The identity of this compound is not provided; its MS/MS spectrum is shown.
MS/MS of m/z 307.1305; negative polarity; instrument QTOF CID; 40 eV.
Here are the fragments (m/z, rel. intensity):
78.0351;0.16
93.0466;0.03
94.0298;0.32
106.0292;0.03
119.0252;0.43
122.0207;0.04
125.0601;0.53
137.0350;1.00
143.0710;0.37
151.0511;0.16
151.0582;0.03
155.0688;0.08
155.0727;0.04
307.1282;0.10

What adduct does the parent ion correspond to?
[M-H]-
Candidate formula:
C15H20N2O5
What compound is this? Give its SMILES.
COc1cccnc1C(=O)NCC(C(=O)O)C1CCOCC1
